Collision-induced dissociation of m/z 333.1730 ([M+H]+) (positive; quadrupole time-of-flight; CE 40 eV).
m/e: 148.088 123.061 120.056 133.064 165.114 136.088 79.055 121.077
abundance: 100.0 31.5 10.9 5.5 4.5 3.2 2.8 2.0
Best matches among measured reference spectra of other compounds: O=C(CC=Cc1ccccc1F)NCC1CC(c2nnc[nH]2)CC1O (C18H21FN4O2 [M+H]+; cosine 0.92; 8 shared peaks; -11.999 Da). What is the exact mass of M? 332.1649. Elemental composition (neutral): C17H21FN4O2. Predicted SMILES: Cc1ccc(F)c(CC(=O)NCC2CC(c3nnc[nH]3)CC2O)c1. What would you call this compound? 2-(2-fluoro-5-methylphenyl)-N-{[(1R,2R)-2-hydroxy-4-(4H-1,2,4-triazol-3-yl)cyclopentyl]methyl}acetamide.
